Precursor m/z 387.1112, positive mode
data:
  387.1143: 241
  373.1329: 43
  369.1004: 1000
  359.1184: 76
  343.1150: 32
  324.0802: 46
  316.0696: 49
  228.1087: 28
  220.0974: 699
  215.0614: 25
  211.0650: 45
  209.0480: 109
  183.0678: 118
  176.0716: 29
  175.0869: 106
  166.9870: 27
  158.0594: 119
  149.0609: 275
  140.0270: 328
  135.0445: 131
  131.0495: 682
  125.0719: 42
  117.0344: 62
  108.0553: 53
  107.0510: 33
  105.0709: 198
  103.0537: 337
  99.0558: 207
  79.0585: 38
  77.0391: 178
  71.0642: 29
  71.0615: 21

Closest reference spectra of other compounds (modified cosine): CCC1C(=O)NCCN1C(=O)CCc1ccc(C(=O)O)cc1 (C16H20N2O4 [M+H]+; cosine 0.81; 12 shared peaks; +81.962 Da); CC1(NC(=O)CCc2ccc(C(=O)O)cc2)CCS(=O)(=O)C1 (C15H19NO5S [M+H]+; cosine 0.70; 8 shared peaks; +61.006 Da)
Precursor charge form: [M+H]+
Elemental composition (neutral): C20H19ClN2O4
Major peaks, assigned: 369.1004 C20H18ClN2O3+, 220.0974 C12H14NO3+, 131.0495 C9H7O+
From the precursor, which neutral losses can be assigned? H2O (water) to 369.1004
Tentative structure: c1cccc(C2C(=O)NCCN2C(=O)CCc2ccc(C(=O)O)cc2)c1Cl
MS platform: Bruker timsTOF Pro 2
Collision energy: 20/40/60 eV combined
Collision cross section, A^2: 186.5
